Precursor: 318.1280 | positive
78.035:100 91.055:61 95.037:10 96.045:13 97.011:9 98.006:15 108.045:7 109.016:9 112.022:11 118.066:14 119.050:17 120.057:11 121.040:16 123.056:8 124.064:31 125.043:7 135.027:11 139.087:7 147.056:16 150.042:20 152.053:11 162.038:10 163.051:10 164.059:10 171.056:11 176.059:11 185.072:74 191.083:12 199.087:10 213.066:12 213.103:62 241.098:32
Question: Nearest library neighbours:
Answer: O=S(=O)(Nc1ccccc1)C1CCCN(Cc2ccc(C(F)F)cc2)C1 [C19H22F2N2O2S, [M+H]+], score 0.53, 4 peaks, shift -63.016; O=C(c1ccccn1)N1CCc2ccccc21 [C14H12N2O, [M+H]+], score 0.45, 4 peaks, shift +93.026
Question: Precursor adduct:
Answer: [M+H]+
Question: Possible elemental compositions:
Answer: C10H18F3N3O5 (+2.7 ppm), C16H19N3O2S (+2.9 ppm), C11H20ClN7S (+5.6 ppm); 50 CHNOPSFCl formulas within 10 ppm
Question: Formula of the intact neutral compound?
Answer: C16H19N3O2S
Question: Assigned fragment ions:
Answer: 150.042 C7H6N2O2+, 124.064 C6H8N2O+, 78.035 C5H4N+
Question: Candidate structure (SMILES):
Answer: COc1cccnc1N(C)C(=O)c1scnc1C1CCCC1
Question: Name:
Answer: 4-cyclopentyl-N-(3-methoxypyridin-2-yl)-N-methyl-1,3-thiazole-5-carboxamide
Question: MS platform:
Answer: Bruker timsTOF Pro 2
Question: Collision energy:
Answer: 60 eV
Question: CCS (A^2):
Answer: 170.8
